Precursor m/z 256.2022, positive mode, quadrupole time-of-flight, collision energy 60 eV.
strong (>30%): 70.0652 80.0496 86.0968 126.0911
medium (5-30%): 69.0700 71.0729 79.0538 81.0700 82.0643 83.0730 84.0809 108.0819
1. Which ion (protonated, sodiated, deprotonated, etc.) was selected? [M+H]+
2. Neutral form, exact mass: 255.1947
3. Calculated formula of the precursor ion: C13H26N3O2+
4. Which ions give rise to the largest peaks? 126.0911 C7H12NO+; 108.0819 C7H10N+; 86.0968 C5H12N+; 81.0700 C6H9+; 80.0496 C5H6N+; 79.0538 C6H7+; 71.0729 C4H9N+; 70.0652 C4H8N+
5. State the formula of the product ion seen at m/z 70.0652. C4H8N+
6. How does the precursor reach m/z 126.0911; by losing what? C6H14N2O
7. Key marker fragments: 84.0809 = tetrahydropyridinium (piperidine type)
8. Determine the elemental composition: C13H25N3O2
9. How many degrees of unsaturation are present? 3
10. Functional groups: amide; primary amine; piperidine
11. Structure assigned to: 2-{1-[(2S)-2-amino-3,3-dimethylbutanoyl]piperidin-3-yl}acetamide
12. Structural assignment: CC(C)(C)C(N)C(=O)N1CCCC(CC(N)=O)C1
